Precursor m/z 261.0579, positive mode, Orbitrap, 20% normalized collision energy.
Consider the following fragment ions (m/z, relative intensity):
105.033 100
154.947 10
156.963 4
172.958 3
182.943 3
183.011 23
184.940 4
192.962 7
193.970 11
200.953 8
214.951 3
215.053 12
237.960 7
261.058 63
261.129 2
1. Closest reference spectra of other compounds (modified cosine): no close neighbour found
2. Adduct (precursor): [M+H]+
3. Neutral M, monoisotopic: 260.0507
4. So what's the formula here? C14H12O3S
5. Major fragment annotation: 215.053 C13H11OS+, 183.011 C8H7O3S+, 105.033 C7H5O+
6. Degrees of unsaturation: 9
7. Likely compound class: Organooxygen compounds / Carbonyl compounds
8. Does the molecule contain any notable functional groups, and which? carboxylic acid; ketone; benzene ring; thiophene
9. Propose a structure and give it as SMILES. CC(C(=O)O)c1ccc(C(=O)c2ccccc2)s1
10. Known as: tiaprofenic acid
